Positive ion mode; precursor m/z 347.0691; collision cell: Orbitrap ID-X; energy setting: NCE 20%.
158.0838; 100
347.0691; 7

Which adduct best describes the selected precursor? [M+H]+. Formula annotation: C16H14N2O5S. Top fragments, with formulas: 158.0838 C10H10N2+. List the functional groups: carboxylic acid, aniline nitrogen, sulfonamide, benzene ring, pyridine, furan. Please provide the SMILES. Cc1oc(C(=O)O)cc1S(=O)(=O)N(C)c1cccc2cccnc12.
